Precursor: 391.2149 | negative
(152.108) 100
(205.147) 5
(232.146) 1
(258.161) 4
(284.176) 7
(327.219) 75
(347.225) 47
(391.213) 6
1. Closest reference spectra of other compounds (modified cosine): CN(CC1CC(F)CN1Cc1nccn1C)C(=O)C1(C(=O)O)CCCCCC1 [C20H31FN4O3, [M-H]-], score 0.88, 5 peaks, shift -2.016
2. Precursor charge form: [M-H]-
3. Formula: C20H29FN4O3
4. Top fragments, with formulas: 347.225 C19H28FN4O-, 327.219 C19H27N4O-, 284.176 C17H22N3O-, 152.108 C9H14NO-
5. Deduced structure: CN(CC1CC(F)CN1Cc1cnn(C)c1)C(=O)C1(C(=O)O)CC2CCC1C2
6. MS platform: Bruker timsTOF Pro 2
7. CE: 20 eV
8. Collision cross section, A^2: 198.5
